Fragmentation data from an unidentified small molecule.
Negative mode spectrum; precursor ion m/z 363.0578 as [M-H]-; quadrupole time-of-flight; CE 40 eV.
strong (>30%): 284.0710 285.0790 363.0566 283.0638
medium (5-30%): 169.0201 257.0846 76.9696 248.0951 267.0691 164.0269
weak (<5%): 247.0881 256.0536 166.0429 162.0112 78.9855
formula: C17H17ClN2O3S
groups: amide, aniline nitrogen, sulfonamide, benzene ring, aryl chloride
smiles: c1(C(=O)N2CCCc3cc(Cl)ccc32)cccc(NS(C)(=O)=O)c1
